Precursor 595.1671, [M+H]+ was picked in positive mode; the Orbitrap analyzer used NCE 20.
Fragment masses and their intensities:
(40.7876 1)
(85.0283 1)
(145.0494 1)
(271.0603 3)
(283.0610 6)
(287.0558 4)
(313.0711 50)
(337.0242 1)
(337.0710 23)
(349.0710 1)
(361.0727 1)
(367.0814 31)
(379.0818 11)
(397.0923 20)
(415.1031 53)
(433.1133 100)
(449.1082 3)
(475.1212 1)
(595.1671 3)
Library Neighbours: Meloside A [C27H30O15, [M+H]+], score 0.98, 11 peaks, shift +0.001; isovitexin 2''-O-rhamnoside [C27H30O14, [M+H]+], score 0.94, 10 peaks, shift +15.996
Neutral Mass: 594.1585
Candidate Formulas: C39H27ClO4 (+0.1 ppm), C19H32ClFN4O14 (+1.8 ppm), C24H35Cl2F3O9 (-2.0 ppm), C27H30O15 (+2.3 ppm), C20H36ClF4O11P (-3.6 ppm); 444 CHNOPSFCl formulas within 5 ppm
Formula: C27H30O15
Fragments: 433.1133 C21H21O10+; 415.1031 C21H19O9+; 367.0814 C20H15O7+; 337.0710 C19H13O6+; 313.0711 C17H13O6+
Neutral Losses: C6H10O5 (an anhydrohexose) to 433.1133; C6H12O6 (a hexose) to 415.1031
Class: Phenylpropanoids and polyketides > Flavonoids > Flavonoid glycosides
Np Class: Shikimates and Phenylpropanoids / Flavonoids / Flavones
Smiles: O=c1cc(-c2ccc(O)cc2)oc2c(C3OC(CO)C(O)C(O)C3OC3OC(CO)C(O)C(O)C3O)c(O)cc(O)c12
Reported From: Cannabis sativa, Trollius ledebouri, Adonis aleppica
